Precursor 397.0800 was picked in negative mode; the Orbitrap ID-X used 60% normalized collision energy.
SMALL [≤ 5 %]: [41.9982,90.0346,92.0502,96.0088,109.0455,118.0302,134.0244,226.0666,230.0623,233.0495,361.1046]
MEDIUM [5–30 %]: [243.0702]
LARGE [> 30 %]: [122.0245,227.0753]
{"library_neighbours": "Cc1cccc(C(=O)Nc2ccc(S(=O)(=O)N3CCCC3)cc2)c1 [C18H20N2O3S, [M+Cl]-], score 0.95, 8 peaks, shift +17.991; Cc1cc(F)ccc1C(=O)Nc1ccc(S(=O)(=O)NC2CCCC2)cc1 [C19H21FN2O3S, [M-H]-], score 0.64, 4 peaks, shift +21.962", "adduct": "[M+Cl]-", "neutral_mass": "362.1100", "candidate_formulas": "C18H19FN2O3S (+1.5 ppm), C10H23FN4O5S2 (+3.3 ppm), C21H18N2O2S (+4.7 ppm); 59 CHNOPSFCl formulas within 5 ppm", "formula": "C18H19FN2O3S", "fragments": "92.0502 C6H6N-", "groups": "amide; sulfonamide; benzene ring; pyrrolidine; aryl fluoride", "smiles": "Cc1cc(C(=O)Nc2ccc(S(=O)(=O)N3CCCC3)cc2)ccc1F", "name": "4-fluoro-3-methyl-N-[4-(pyrrolidine-1-sulfonyl)phenyl]benzamide"}
